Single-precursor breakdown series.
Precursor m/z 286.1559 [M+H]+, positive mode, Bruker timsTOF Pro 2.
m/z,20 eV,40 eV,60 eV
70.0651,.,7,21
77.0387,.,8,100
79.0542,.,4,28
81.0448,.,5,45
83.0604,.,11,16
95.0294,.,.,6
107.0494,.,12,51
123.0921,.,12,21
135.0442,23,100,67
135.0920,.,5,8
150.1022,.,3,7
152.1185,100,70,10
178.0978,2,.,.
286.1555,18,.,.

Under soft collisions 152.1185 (C8H14N3+) leads; under hard collisions 77.0387 (C6H5+) leads.
- Fragmentation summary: 152.1185 C8H14N3+, 135.0442 C8H7O2+, 123.0921 C7H11N2+, 107.0494 C7H7O+, 83.0604 C4H7N2+, 81.0448 C4H5N2+, 79.0542 C6H7+, 77.0387 C6H5+
- Proposed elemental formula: C16H19N3O2
- Common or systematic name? 5-methyl-2-[3-(1H-pyrazol-5-yl)piperidine-1-carbonyl]phenol
- Proposed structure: n1ccc(C2CCCN(C(=O)c3ccc(C)cc3O)C2)[nH]1
